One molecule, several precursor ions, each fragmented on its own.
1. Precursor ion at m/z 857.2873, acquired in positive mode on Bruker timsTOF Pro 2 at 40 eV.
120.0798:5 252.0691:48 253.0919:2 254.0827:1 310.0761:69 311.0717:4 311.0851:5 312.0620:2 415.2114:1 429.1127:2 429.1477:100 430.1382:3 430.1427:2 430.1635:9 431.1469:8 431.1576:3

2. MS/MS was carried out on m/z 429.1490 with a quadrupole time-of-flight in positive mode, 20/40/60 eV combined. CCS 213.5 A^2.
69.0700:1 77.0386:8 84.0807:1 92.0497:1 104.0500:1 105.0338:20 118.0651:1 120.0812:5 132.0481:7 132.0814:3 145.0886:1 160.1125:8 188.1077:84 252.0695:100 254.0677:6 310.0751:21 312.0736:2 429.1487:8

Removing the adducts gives 428.1400 from 857.2873 as [2M+H]+; 428.1417 from 429.1490 as [M+H]+.
{"formula": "C22H24N2O5S", "fragments": "from the [M+H]+ precursor, 310.0751 C14H16NO5S+; 252.0695 C12H14NO3S+; 132.0481 C5H10NOS+; 105.0338 C7H5O+; 77.0386 C6H5+", "smiles": "O=C(OCC(=O)N1CCc2ccccc21)c1ccc(S(=O)(=O)N2CCCCC2)cc1"}
